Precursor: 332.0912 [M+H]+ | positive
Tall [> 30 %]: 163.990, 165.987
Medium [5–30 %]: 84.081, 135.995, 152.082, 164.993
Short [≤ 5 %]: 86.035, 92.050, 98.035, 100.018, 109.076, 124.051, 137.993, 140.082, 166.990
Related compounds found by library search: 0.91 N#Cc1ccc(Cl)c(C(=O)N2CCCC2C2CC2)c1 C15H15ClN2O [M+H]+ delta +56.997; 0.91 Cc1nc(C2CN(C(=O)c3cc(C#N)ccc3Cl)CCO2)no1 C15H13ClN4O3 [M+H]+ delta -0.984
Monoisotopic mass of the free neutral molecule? 331.0836
Molecular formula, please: C15H14ClN5O2
Determine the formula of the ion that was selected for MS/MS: C15H15ClN5O2+
Major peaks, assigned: 163.990 C8H3ClNO+, 152.082 C7H10N3O+, 135.995 C7H3ClN+, 84.081 C5H10N+
Please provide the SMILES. [nH]1[nH]c(C2CCCCN2C(=O)c2cc(C#N)ccc2Cl)nc1=O
Instrument: Bruker timsTOF Pro 2
Which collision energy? 40 eV
Collision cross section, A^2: 179.2
